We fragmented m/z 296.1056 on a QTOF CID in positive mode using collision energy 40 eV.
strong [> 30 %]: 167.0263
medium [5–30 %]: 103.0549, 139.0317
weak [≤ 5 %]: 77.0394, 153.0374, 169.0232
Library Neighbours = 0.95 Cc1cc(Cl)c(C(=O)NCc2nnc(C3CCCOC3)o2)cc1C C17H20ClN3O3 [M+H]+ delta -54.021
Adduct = [M+H]+
Neutral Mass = 295.0975
Formula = C15H18ClNO3
Precursor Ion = C15H19ClNO3+
Rdbe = 7
Smiles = C1(CC(=O)O)CCCN1C(=O)c1cc(C)c(C)cc1Cl
Name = 2-[1-(2-chloro-4,5-dimethylbenzoyl)pyrrolidin-2-yl]acetic acid
